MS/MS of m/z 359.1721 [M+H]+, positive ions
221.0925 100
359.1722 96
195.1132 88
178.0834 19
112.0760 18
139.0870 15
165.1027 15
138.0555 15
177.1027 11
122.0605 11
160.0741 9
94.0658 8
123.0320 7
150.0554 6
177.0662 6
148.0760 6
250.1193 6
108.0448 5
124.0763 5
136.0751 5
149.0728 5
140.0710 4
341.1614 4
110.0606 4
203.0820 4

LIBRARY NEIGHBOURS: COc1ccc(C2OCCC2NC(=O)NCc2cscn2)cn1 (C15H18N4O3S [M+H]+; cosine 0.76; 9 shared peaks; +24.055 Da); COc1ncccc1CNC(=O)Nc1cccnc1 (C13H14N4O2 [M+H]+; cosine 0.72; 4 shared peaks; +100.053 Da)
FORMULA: C18H22N4O4
FRAGMENTS: 221.0925 C11H13N2O3+, 195.1132 C10H15N2O2+, 177.1027 C10H13N2O+, 165.1027 C9H13N2O+, 139.0870 C7H11N2O+, 138.0555 C7H8NO2+, 122.0605 C7H8NO+, 112.0760 C6H10NO+
GROUPS: methoxy; urea; pyridine
SMILES: COc1ccc(C2OCCC2NC(=O)Nc2c(C)noc2C2CC2)cn1
INSTRUMENT: Bruker timsTOF Pro 2
COLLISION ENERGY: 20/40/60 eV combined
CCS: 190.6
